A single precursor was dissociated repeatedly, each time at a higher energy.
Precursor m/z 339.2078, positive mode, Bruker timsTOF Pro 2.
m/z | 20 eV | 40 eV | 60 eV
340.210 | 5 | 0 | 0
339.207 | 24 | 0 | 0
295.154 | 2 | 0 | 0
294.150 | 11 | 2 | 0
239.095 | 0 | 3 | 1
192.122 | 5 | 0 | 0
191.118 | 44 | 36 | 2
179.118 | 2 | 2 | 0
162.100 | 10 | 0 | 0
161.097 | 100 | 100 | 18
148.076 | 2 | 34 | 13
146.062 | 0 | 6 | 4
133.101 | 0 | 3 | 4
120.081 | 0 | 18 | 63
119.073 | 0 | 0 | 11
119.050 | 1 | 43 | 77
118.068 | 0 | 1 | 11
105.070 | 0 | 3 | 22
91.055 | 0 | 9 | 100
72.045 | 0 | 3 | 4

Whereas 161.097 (C11H13O+) is the most intense fragment under gentle conditions, 91.055 (C7H7+) prevails under harsh ones.
Which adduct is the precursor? [M+H]+. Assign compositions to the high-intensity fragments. 294.150 C19H20NO2+, 191.118 C11H15N2O+, 161.097 C11H13O+, 148.076 C9H10NO+, 120.081 C8H10N+, 119.073 C8H9N+, 119.050 C8H7O+, 105.070 C8H9+. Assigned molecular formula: C21H26N2O2. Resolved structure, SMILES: c1ccc2c(c1CNc1ccc(C)c(C(=O)N(C)C)c1)OC(C)(C)C2.
